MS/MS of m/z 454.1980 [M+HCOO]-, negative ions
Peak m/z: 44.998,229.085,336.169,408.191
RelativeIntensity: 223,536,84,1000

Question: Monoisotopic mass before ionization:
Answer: 409.2002
Question: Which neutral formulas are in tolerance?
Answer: C15H28F5N3O4 (-0.5 ppm), C23H27N3O4 (-0.9 ppm), C24H28FN3S (+2.4 ppm), C12H29F2N5O8 (+3.4 ppm), C17H32ClN3O6 (+4.5 ppm); 47 CHNOPSFCl formulas within 5 ppm
Question: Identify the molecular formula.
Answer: C23H27N3O4
Question: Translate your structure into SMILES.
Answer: Cc1c(OC(C)C(=O)NCCCn2ccnc2)ccc2c3c(c(=O)oc12)CCCC3
Question: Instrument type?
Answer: Orbitrap ID-X
Question: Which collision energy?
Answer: NCE 15%
